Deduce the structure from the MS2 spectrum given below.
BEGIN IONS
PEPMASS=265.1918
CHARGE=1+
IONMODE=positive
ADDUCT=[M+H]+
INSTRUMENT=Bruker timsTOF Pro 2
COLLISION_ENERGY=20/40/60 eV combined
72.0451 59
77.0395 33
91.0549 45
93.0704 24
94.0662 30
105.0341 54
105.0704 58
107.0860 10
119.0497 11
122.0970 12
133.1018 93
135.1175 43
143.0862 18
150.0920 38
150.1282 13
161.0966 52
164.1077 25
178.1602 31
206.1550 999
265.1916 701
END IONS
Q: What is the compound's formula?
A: C15H24N2O2
Q: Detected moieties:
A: amide
Q: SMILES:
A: CC(=O)NC12CC3CC(C1)CC(C(=O)N(C)C)(C3)C2
